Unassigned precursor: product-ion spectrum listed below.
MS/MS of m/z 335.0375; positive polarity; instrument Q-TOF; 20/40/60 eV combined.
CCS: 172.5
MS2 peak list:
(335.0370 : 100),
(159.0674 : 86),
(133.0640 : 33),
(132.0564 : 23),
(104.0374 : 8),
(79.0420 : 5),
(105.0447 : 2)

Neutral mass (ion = [M+H]+): 335.0375 - 1.0073 = 334.0302 Da.
Formula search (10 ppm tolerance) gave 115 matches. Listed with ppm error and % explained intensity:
C11H6N6O7 +1.3 ppm, 100%
C12H10N6O2S2 -1.3 ppm, 100%
C20H6N4S -3.3 ppm, 100%
C14H11ClN4O2S +3.3 ppm, 100%
Fragment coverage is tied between C14H11ClN4O2S and C11H6N6O7; the assignment is C14H11ClN4O2S (+3.3 ppm, RDBE 11).
Working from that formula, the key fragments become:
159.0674 C8H7N4+, loss of C6H5ClO2S
79.0420 C5H5N+, loss of C9H7ClN3O2S
These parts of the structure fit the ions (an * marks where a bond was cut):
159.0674 *Nc1cnccc1-n1cccn1
79.0420 *c1ccncc1*
Our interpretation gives 3-chloro-N-[4-(1H-pyrazol-1-yl)pyridin-3-yl]benzene-1-sulfonamide (C14H11ClN4O2S): O=S(=O)(Nc1cnccc1-n1cccn1)c1cccc(Cl)c1
